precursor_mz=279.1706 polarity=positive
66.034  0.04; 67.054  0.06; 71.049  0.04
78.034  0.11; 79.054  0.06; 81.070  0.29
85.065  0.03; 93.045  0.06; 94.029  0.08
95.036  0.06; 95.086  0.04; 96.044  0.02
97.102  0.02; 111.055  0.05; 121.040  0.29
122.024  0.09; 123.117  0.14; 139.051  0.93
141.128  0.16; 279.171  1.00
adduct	[M+H]+
formula	C15H22N2O3
fragments	141.128 C9H17O+, 139.051 C6H7N2O2+, 123.117 C9H15+, 121.040 C6H5N2O+, 81.070 C6H9+
rdbe	6
groups	amide; pyridine
smiles	CC(C)CC1OCCCC1NC(=O)c1cc[nH]c(=O)c1
instrument	Bruker timsTOF Pro 2
collision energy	stepped 20/40/60 eV
ccs	178.5
